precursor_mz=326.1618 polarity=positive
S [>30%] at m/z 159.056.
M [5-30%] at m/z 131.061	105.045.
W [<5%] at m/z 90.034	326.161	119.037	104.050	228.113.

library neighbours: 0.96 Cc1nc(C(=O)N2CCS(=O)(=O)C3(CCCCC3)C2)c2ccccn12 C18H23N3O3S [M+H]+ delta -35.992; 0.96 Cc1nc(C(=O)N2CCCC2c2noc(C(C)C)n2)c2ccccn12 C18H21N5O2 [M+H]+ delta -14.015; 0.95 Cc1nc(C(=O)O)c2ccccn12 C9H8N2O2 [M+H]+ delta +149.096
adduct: [M+H]+
formula: C17H19N5O2
precursor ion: C17H20N5O2+
fragments: 159.056 C9H7N2O+, 131.061 C8H7N2+, 105.045 C6H5N2+
rdbe: 11
smiles: CCc1nc(C2CCCN2C(=O)c2nc(C)n3ccccc23)no1
instrument: Bruker timsTOF Pro 2
collision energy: stepped 20/40/60 eV
ccs: 176.3
